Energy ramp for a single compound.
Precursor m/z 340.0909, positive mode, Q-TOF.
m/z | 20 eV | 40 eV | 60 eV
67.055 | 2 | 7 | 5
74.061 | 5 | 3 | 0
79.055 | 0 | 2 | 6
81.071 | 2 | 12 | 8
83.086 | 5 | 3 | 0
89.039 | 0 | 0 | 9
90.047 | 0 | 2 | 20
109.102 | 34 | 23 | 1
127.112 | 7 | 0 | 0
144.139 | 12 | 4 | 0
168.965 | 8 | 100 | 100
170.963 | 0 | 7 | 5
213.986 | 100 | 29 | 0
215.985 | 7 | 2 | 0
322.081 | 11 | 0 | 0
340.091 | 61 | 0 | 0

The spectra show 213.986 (C8H9BrNO+) as the strongest signal at low energy, with 168.965 (C7H6Br+) taking its place at high energy.
Adduct: [M+H]+. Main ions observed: 322.081 C16H21BrNO+, 213.986 C8H9BrNO+, 168.965 C7H6Br+, 144.139 C8H18NO+, 109.102 C8H13+, 90.047 C7H6+, 81.071 C6H9+. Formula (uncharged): C16H22BrNO2. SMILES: C1CC(NC(=O)Cc2ccccc2Br)CC(C(C)C)O1.
